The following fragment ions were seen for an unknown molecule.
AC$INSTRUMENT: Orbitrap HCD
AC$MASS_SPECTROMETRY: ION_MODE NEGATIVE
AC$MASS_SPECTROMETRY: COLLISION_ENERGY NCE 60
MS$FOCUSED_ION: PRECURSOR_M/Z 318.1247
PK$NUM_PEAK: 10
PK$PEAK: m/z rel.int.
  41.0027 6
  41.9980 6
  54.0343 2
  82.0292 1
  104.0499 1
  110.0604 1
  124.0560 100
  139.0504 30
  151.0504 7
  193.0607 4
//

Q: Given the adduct [M-H]-, what is the neutral mass? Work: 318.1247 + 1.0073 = 319.1320 Da.
Elemental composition C16H18FN3O3 (-3.9 ppm, RDBE 9), picked from 21 formulas within 5 ppm.
Assigned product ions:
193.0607 C9H9N2O3-, loss of C7H8FN
151.0504 C7H7N2O2-, loss of C9H10FNO
139.0504 C6H7N2O2-, loss of C10H10FNO
124.0560 C7H7FN-, loss of C9H10N2O3
41.9980 CNO-, loss of C15H17FN2O2; cyanate
41.0027 C2HO-, loss of C14H16FN3O2
Substructures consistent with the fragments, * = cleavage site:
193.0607 *C(=O)CCc1c(C)[nH]c(=O)n(C)c1=O
151.0504 *Cc1c(C)[nH]c(=O)n(C)c1=O
139.0504 *c1c(C)[nH]c(=O)n(C)c1=O
124.0560 *Nc1ccc(C)c(F)c1
Formula C16H18FN3O3 - structure Cc1ccc(NC(=O)CCc2c(C)[nH]c(=O)n(C)c2=O)cc1F.
